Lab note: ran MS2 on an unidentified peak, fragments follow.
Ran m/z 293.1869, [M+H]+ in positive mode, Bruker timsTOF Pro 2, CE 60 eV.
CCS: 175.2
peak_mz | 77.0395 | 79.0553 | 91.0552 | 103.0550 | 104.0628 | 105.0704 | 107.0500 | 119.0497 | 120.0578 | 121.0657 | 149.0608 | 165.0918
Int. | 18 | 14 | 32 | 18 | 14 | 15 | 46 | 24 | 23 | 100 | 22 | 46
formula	C16H24N2O3
smiles	COc1cc(C)c(CN(C)C(=O)C2CCNC2)cc1OC
